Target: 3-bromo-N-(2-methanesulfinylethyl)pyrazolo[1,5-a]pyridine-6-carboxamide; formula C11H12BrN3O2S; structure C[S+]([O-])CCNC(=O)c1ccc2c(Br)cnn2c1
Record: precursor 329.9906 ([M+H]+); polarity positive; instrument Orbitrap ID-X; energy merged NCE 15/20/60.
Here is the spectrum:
329.990 5 C11H13BrN3O2S+
311.980 2 C11H11BrN3OS+
265.992 100 C10H9BrN3O+
222.950 44 C8H4BrN2O+
212.965 6
194.955 51 C7H4BrN2+
170.955 4
167.944 5
116.036 4 C7H4N2+
92.036 13
